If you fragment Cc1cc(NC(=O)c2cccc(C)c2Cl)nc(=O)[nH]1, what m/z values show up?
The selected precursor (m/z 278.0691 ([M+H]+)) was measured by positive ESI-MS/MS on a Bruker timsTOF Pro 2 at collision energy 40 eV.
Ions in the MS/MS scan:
**>30%** 153.0106 [C8H6ClO+] 125.0156 [C7H6Cl+]
**5-30%** 89.0388 [C7H5+]
**<5%** 99.0002
